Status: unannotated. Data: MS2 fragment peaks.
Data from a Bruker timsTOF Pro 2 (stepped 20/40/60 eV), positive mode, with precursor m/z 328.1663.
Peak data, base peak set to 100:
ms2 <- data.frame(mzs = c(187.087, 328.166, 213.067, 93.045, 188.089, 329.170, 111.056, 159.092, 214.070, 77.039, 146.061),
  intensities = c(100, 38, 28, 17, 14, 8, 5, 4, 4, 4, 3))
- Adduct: [M+H]+
- Exact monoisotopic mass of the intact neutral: 327.1583
- Give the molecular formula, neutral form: C18H21N3O3
- Calculate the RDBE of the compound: 10
- Structure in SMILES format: c1(Oc2ccccc2)cc(NC(=O)NC2CCC(O)CC2)ccn1
